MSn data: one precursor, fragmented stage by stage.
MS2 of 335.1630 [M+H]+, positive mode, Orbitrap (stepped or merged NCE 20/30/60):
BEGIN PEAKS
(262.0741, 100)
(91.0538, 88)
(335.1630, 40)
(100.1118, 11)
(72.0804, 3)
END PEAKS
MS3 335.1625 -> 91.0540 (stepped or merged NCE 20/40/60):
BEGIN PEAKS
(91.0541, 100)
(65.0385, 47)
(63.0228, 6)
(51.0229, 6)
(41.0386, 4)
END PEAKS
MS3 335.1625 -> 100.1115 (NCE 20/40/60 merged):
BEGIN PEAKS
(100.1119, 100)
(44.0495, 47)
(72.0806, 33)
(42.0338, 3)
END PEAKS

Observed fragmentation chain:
C17H24ClN4O+ -(C10H17ClN4O)-> C7H7+
C17H24ClN4O+ -(C11H10ClN3O)-> C6H14N+
{"formula": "C17H23ClN4O", "smiles": "c1cccc(CNc2cnn(CCN(CC)CC)c(=O)c2Cl)c1"}
